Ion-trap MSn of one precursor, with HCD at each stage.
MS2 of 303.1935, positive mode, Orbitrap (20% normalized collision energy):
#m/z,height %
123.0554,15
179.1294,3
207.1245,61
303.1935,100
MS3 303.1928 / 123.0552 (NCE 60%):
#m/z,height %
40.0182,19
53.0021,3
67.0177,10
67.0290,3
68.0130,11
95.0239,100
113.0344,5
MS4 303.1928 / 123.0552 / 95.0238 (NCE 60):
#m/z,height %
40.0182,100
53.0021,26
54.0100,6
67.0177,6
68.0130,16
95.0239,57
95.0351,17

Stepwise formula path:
C15H23N6O+, minus C9H16N4 gives C6H7N2O+, minus C2H4 gives C4H3N2O+
1. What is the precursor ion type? [M+H]+
2. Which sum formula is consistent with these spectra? C15H22N6O
3. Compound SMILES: CCn1cnnc1C1CCN(C(=O)c2ccnn2CC)CC1
4. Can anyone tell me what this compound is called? 1-(1-ETHYL-1H-PYRAZOLE-5-CARBONYL)-4-(4-ETHYL-4H-1,2,4-TRIAZOL-3-YL)PIPERIDINE
